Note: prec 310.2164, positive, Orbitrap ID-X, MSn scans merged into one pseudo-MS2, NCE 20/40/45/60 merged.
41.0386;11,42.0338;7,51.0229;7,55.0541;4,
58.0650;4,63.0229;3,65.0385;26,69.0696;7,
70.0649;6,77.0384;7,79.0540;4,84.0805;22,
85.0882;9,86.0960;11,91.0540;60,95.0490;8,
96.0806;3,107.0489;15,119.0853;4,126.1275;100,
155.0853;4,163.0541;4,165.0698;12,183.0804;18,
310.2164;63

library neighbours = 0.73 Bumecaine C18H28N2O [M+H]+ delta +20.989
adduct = [M+H]+
formula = C21H27NO
precursor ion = C21H28NO+
diagnostic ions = 91.0540 = benzyl/tropylium, 84.0805 = tetrahydropyridinium (piperidine type)
class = Diphenylmethanes
name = Benproperine
smiles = O(CC(C)N1CCCCC1)c1ccccc1Cc1ccccc1
